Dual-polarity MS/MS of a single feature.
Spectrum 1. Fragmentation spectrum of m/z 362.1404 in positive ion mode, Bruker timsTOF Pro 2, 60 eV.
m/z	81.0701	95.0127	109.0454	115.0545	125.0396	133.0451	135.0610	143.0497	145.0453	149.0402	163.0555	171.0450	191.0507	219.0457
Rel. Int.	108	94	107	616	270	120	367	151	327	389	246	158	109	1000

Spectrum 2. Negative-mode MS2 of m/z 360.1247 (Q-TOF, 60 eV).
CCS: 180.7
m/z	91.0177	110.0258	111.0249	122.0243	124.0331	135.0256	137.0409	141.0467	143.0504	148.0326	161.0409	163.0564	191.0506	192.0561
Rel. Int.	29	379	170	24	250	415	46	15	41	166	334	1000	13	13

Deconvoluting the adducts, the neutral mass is 361.1331 from 362.1404 as [M+H]+, 361.1320 from 360.1247 as [M-H]-.
formula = C19H20FNO5
fragments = from the [M+H]+ precursor, 219.0457 C12H8FO3+, 163.0555 C10H8FO+, 145.0453 C10H6F+, 143.0497 C10H7O+, 125.0396 C7H6FO+
smiles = O=C(NCC1(C(=O)O)CCCC1)c1ccc(COc2ccc(F)cc2)o1
